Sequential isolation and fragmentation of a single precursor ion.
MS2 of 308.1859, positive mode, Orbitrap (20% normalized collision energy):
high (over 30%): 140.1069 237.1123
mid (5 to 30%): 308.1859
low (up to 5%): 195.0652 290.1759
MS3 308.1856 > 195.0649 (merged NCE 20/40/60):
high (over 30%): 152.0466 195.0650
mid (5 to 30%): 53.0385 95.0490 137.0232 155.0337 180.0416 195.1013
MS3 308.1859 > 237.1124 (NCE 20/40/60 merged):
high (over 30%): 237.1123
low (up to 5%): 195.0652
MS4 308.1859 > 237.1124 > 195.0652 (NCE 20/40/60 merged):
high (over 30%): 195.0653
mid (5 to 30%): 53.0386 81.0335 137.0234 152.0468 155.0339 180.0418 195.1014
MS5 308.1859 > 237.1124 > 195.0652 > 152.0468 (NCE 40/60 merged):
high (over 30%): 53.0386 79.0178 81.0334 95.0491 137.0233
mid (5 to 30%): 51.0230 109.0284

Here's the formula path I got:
C17H26NO4+ -(C7H15N)-> C10H11O4+
C17H26NO4+ -(C4H9N)-> C13H17O4+ -(C3H6)-> C10H11O4+ -(C2H3O)-> C8H8O3+
{"adduct": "[M+H]+", "formula": "C17H25NO4", "class": "Organooxygen compounds / Carbonyl compounds", "name": "Buflomedil", "smiles": "COc1cc(OC)c(C(=O)CCCN2CCCC2)c(OC)c1"}
